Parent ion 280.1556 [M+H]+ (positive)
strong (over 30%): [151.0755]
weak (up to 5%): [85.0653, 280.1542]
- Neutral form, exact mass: 279.1471
- Write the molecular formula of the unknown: C15H21NO4
- What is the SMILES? COc1cc(CNC(=O)C2CCOCC2)cc(OC)c1
- MS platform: Bruker timsTOF Pro 2
- CE: 20 eV
